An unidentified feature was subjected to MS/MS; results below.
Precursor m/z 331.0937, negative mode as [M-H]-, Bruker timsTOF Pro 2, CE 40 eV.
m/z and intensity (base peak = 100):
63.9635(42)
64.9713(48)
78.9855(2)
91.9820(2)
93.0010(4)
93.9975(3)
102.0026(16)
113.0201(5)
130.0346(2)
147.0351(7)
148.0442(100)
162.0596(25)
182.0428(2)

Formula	C14H18F2N2O3S
Smiles	O=C(NCCS(=O)(=O)NCC1CCC1)c1cc(F)cc(F)c1
